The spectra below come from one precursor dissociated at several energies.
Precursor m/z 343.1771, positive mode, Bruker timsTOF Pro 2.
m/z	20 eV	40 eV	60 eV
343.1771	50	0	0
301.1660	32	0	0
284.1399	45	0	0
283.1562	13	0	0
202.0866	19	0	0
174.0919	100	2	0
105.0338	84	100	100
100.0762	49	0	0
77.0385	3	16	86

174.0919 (C11H12NO+) rules the low-energy spectrum, and 105.0338 (C7H5O+) rules the high-energy one.
PRECURSOR_TYPE:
[M+H]+
Q: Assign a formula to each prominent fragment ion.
301.1660 C16H21N4O2+; 284.1399 C16H18N3O2+; 283.1562 C16H19N4O+; 174.0919 C11H12NO+; 105.0338 C7H5O+; 100.0762 C5H10NO+; 77.0385 C6H5+
Which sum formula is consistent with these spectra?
C18H22N4O3
What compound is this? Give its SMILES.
O=C(C)NC(C)(C)c1noc(C2CCCN2C(=O)c2ccccc2)n1
